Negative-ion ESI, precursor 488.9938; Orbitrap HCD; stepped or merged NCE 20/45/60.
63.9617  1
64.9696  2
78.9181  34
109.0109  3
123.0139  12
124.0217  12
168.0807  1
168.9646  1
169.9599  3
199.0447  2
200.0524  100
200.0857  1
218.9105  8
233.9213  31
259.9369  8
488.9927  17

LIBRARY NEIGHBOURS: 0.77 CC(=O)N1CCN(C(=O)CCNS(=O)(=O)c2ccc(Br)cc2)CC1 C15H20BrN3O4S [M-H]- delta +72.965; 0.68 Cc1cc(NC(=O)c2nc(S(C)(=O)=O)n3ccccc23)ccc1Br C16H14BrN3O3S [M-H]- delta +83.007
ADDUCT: [M-H]-
FORMULA: C21H19BrN2O3S2
FRAGMENTS: 200.0524 C12H10NS-; 124.0217 C6H6NS-; 78.9181 Br-
SMILES: CC(NS(=O)(=O)c1ccc(Br)cc1)C(=O)Nc1ccccc1Sc1ccccc1
